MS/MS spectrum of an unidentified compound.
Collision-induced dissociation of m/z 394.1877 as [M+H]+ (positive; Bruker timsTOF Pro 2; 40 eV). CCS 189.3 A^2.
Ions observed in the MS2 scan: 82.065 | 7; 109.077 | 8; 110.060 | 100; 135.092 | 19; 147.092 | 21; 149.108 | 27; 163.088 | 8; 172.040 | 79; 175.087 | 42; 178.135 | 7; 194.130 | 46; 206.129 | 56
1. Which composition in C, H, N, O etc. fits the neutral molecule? C21H23N5O3
2. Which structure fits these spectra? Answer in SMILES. O=C(NCC1CC(=O)N(C)C1c1cnn(C)c1C)c1cccc2ccc(O)nc12
